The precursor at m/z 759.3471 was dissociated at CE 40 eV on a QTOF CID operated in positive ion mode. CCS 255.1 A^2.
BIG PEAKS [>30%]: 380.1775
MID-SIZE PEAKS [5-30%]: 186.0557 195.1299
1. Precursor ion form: [2M+H]+
2. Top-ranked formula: C22H22FN3O2
